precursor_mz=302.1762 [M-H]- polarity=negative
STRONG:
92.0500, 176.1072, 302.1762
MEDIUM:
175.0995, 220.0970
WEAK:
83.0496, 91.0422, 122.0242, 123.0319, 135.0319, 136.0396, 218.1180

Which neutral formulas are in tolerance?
C18H25NO3 (+0.1 ppm), C8H23F2N7O3 (+1.4 ppm), C12H26N5O2P (+3.5 ppm), C15H26FNO4 (-3.7 ppm), C13H25F4NO2 (+4.4 ppm); 8 CHNOPSFCl formulas within 5 ppm
From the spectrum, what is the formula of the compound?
C18H25NO3
Structure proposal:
CCCCC(=O)Nc1ccc(C(=O)OC2CCCCC2)cc1
Instrument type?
Orbitrap ID-X
Collision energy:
merged NCE 20/60
